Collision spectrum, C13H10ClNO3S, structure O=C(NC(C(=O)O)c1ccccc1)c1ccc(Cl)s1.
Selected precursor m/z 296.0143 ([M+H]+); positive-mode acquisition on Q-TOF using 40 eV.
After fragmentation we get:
1) [72.983:7]
2) [77.036:3]
3) [79.054:3]
4) [106.061:4]
5) [106.066:6]
6) [107.048:3]
7) [107.053:4]
8) [116.957:3]
9) [135.042:4]
10) [135.046:4]
11) [144.952:100]
Collision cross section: 162.2
